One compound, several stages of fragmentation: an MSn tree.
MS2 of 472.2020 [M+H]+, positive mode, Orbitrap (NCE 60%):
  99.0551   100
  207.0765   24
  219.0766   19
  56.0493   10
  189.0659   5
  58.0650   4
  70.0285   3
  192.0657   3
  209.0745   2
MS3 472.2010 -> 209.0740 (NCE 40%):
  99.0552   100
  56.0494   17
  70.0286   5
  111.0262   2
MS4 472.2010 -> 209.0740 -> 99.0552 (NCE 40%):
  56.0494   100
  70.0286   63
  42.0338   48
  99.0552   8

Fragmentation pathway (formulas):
C23H30N5O4S+ -(C13H17N3O3)-> C10H13N2OS+ -(C6H6S)-> C4H7N2O+
1. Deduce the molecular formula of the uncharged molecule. C23H29N5O4S
2. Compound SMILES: CCN(Cc1nc2cc(OC)c(OC)cc2c(=O)[nH]1)C(=O)NCCN1CCc2sccc2C1
